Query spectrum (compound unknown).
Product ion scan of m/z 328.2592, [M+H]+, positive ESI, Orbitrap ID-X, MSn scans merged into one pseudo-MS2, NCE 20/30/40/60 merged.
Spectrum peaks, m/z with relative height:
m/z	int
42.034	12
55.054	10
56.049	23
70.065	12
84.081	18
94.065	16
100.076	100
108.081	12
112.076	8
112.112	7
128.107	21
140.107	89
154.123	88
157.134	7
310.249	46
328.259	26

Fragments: 310.249 C17H32N3O2+; 154.123 C9H16NO+; 140.107 C8H14NO+; 128.107 C7H14NO+; 100.076 C5H10NO+; 94.065 C6H8N+; 84.081 C5H10N+; 56.049 C3H6N+
Diagnostic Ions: 100.076 = methylene-morpholinium; 84.081 = tetrahydropyridinium (piperidine type)
Formula: C17H33N3O3
Groups: amide, alcohol, tertiary amine, piperidine, morpholine
Smiles: CC(C)N1CCC(C(=O)NCC(C)(O)CN2CCOCC2)CC1
